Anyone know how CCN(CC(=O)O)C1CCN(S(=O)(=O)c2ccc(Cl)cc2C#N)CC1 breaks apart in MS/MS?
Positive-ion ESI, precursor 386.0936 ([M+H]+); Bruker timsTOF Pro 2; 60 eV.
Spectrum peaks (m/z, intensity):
> 30 %	135.996 [C7H3ClN+]	151.990	164.002	199.957 [C7H3ClNO2S+]
5–30 %	82.066 [C5H8N+]	100.019 [C7H2N+]	123.996	154.006	183.961 [C7H3ClNOS+]
≤ 5 %	83.074 [C5H9N+]	99.011	155.061	155.969 [C6H3ClNS+]	163.006	167.073	217.968	254.998 [C10H8ClN2O2S+]
